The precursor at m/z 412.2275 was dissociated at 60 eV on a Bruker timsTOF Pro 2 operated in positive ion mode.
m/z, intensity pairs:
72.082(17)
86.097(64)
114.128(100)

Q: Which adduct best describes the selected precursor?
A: [M+H]+
Q: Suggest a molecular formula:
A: C20H33N3O4S
Q: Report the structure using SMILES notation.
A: CCCN(CCC)CC(=O)Nc1ccc(S(=O)(=O)N2CC(C)OC(C)C2)cc1
